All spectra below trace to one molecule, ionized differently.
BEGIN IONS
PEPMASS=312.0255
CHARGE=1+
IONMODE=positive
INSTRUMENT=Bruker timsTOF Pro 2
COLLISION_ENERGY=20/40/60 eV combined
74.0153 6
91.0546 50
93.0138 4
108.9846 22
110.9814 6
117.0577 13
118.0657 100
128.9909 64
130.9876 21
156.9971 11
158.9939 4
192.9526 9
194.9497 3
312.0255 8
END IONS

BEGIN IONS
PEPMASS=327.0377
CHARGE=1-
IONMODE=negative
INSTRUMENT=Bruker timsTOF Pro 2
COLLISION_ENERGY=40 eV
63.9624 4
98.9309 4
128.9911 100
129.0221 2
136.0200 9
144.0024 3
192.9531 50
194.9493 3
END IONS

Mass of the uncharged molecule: 328.0448 from 312.0255 as [M+H-NH3]+, 328.0450 from 327.0377 as [M-H]-.
{"formula": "C14H14ClFN2O2S", "fragments": "from the [M+H-NH3]+ precursor, 192.9526 C6H3ClFO2S+; 128.9909 C6H3ClF+; 118.0657 C8H8N+; 117.0577 C8H7N+; 91.0546 C7H7+", "smiles": "NC(CNS(=O)(=O)c1cc(F)ccc1Cl)c1ccccc1"}
